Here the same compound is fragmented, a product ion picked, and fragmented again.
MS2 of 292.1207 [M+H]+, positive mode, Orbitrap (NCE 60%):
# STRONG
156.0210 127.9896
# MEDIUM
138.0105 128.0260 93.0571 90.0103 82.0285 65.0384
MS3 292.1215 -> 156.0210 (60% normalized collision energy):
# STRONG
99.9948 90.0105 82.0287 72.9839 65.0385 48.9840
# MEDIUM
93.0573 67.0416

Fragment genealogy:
C15H19ClN3O+ -(C8H12N2)-> C7H7ClNO+
formula: C15H18ClN3O
smiles: CCn1cc(Cl)cc1C(=O)NCC(N)c1ccccc1
